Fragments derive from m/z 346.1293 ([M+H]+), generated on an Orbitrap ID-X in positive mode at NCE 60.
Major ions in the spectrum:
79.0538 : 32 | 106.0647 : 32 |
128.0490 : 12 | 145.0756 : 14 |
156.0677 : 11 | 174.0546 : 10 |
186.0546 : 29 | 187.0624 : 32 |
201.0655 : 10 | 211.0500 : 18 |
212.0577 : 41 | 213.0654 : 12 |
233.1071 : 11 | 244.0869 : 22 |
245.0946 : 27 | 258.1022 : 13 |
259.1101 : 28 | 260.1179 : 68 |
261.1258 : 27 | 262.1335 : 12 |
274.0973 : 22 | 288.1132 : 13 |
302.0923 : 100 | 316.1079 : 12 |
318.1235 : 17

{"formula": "C19H15N5O2", "smiles": "Cc1ccc(-n2nnnc2-c2cnc3cc4c(cc3c2C)OCO4)cc1"}
